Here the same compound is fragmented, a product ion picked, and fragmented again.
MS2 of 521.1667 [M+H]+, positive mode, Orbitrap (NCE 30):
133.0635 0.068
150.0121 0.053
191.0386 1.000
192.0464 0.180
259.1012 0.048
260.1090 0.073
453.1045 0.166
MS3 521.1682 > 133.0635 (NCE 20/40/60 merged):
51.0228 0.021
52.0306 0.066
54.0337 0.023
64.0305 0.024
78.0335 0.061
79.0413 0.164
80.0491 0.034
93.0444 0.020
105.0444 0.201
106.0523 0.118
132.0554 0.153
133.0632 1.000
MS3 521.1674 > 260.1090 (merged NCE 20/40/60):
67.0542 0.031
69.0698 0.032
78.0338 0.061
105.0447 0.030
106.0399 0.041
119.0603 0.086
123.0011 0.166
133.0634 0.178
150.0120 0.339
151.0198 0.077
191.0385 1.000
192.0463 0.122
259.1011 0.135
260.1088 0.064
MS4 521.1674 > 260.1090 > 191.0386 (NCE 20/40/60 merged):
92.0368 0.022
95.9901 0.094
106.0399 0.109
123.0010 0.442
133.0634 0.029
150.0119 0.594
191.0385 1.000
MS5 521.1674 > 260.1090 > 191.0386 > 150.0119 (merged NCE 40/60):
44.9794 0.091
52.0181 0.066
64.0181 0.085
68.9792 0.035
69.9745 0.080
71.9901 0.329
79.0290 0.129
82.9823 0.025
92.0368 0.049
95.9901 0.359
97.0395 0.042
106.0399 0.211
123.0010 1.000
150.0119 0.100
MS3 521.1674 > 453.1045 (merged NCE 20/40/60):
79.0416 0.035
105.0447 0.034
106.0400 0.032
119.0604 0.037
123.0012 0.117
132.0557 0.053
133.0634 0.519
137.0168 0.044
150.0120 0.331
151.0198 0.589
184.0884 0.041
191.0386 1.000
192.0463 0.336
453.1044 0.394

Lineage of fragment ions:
C27H29N4O3S2+ -(C5H8)-> C22H21N4O3S2+
Formula	C27H28N4O3S2
Smiles	Cc1cc(OCc2nnc(SC3CCCC3)n2-c2cccnc2)ccc1-c1ccc(S(C)(=O)=O)cc1
